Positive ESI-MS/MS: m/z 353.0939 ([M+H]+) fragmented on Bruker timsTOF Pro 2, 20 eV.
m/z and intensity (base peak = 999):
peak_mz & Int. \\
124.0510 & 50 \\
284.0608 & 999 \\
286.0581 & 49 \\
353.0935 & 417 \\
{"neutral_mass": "352.0858", "formula": "C16H18Cl2N4O", "precursor_ion": "C16H19Cl2N4O+", "fragments": "284.0608 C14H16Cl2NO+; 124.0510 C5H6N3O+", "groups": "amide; benzene ring; piperidine; aryl chloride", "smiles": "O=C(CCn1cncn1)N1CCC(c2c(Cl)cccc2Cl)CC1"}
